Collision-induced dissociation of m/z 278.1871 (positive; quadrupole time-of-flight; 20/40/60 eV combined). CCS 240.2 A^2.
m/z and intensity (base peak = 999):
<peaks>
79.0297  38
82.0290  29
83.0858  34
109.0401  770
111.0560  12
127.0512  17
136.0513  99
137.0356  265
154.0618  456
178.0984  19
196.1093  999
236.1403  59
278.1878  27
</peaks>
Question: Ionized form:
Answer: [M+H]+
Question: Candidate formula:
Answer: C15H23N3O2
Question: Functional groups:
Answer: amide, methoxy
Question: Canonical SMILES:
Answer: CC(C)N(C(=O)c1cncc(OC)n1)C1CCCCC1
